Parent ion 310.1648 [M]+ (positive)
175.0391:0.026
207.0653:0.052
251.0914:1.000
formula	C16H24NO5+
neutral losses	C3H9N (trimethylamine) to 251.0914
class	Phenylpropanoids and polyketides > Cinnamic acids and derivatives > Hydroxycinnamic acids and derivatives
np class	Shikimates and Phenylpropanoids > Phenylpropanoids (C6-C3) > Cinnamic acids and derivatives
smiles	COc1cc(C=CC(=O)OCC[N+](C)(C)C)cc(OC)c1O
name	sinapine iodide
instrument	Orbitrap ID-X
collision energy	NCE 30
